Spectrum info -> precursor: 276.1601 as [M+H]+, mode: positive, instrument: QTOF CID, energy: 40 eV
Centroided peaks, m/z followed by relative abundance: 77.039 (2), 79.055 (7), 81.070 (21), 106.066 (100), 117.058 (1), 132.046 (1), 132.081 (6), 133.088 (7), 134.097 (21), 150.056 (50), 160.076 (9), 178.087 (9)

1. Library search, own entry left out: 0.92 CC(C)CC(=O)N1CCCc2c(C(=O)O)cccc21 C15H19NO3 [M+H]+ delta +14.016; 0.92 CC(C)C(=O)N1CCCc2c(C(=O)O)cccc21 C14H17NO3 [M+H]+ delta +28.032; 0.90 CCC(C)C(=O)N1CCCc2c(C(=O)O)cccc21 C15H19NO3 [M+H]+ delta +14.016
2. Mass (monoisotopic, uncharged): 275.1521
3. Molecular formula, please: C16H21NO3
4. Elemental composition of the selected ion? C16H22NO3+
5. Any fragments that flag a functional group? 77.039 = phenyl
6. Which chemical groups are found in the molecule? carboxylic acid, amide, benzene ring
7. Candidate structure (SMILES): CC(C)CCC(=O)N1CCCc2c(C(=O)O)cccc21
